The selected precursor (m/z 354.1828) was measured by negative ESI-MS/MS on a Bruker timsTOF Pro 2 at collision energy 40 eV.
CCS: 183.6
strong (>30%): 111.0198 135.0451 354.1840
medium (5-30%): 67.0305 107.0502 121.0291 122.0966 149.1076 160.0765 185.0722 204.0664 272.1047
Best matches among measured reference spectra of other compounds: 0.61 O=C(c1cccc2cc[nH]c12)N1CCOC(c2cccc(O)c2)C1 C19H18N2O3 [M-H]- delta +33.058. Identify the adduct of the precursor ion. [M-H]-. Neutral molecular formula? C20H25N3O3. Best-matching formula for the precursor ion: C20H24N3O3-. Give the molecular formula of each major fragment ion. 185.0722 C11H9N2O-; 160.0765 C10H10NO-; 135.0451 C8H7O2-. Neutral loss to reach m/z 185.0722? C9H15NO2. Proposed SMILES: O=C(c1ccn(C2CCCCC2)n1)N1CCOC(c2cccc(O)c2)C1.
